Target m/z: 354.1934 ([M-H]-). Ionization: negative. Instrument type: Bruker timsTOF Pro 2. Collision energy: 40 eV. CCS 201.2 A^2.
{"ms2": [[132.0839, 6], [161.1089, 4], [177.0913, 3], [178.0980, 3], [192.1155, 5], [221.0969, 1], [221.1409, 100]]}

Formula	C19H25N5O2
Fragments	221.1409 C11H17N4O-, 192.1155 C10H14N3O-, 161.1089 C10H13N2-
Smiles	C(=O)(c1[nH]ccc1C1CC1)N1CC(c2nc(COC)n[nH]2)C(C2CC2)C1
